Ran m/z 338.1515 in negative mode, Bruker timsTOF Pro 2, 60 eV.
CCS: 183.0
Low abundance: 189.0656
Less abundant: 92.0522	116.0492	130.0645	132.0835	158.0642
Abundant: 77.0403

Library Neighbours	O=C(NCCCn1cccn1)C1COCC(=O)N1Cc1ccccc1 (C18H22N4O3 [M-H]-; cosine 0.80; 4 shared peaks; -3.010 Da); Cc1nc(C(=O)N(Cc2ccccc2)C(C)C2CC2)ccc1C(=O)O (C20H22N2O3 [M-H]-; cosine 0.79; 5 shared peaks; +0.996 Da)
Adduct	[M-H]-
Candidate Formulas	C12H27ClN5O2P (-0.9 ppm), C19H21N3O3 (+1.4 ppm), C16H25ClF3NO (+3.2 ppm), C13H22N7O2P (+4.5 ppm), C15H17N9O (+9.3 ppm); 46 CHNOPSFCl formulas within 10 ppm
Formula	C19H21N3O3
Fragments	158.0642 C10H8NO-; 132.0835 C9H10N-; 92.0522 C6H6N-; 77.0403 C6H5-
Smiles	O=C(NCCc1cccnc1)C1COCC(=O)N1Cc1ccccc1
Name	4-benzyl-5-oxo-N-[2-(pyridin-3-yl)ethyl]morpholine-3-carboxamide
